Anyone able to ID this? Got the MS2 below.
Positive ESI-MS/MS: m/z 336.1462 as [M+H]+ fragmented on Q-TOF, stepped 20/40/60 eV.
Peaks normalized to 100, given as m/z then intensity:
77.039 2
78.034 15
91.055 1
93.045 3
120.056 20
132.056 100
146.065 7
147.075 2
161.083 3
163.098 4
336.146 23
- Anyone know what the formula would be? C18H17N5O2
- Which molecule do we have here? 2-(2-cyanophenoxy)-N-methyl-N-({[1,2,4]triazolo[4,3-a]pyridin-3-yl}methyl)propanamide
- Assigned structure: N(C)(Cc1nnc2ccccn12)C(=O)C(C)Oc1ccccc1C#N
